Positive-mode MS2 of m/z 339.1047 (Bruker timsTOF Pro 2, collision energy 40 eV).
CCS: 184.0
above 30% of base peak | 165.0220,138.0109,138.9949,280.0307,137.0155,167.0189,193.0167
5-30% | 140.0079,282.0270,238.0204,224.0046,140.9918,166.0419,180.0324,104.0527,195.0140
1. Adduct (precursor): [M+H]+
2. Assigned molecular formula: C15H19ClN4OS
3. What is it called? 2-{[5-(3-chlorophenyl)-4-ethyl-4H-1,2,4-triazol-3-yl]sulfanyl}-N-propylacetamide
4. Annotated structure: CCCNC(=O)CSc1nnc(-c2cccc(Cl)c2)n1CC
